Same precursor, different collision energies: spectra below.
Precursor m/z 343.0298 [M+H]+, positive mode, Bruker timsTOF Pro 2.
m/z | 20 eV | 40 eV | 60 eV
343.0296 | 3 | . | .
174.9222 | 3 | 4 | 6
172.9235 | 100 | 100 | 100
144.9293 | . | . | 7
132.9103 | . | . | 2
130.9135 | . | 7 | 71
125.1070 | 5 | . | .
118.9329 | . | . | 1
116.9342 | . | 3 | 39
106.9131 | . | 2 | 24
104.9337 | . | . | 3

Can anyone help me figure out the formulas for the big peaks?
172.9235 C5H2BrO2+, 116.9342 C3H2Br+
Formula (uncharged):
C13H15BrN2O4
Suggested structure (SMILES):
CCCN(C(=O)c1ccoc1Br)C1CC(=O)N(C)C1=O
